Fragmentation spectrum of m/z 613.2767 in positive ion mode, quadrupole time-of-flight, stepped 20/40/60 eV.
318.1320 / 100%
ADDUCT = [2M+Na]+
FORMULA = C16H17N5O
RDBE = 11
